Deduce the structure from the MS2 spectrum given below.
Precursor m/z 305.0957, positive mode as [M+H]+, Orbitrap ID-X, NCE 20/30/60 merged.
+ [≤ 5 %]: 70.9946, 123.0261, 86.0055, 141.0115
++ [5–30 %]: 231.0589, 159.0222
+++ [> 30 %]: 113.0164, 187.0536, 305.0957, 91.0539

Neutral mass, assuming [M+H]+: 305.0957 - 1.0073 = 304.0884 Da.
Accurate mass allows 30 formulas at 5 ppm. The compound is C15H16N2O3S (+0.9 ppm, 9 rings plus double bonds).
Peak-by-peak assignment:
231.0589 C12H11N2OS+, loss of C3H6O2
187.0536 C7H11N2O2S+, loss of C8H6O
159.0222 C5H7N2O2S+, loss of C10H10O
113.0164 C4H5N2S+, loss of C11H12O3
91.0539 C7H7+, loss of C8H10N2O3S; benzyl/tropylium
Substructures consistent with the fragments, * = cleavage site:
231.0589 *Cc1csc(NC(=O)Cc2ccccc2)n1
187.0536 *Nc1nc(CC(=O)OCC)cs1
159.0222 *Nc1nc(CC(=O)O*)cs1
113.0164 *Cc1csc(N*)n1
The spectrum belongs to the C15H16N2O3S compound n1c(CC(=O)OCC)csc1NC(=O)Cc1ccccc1.
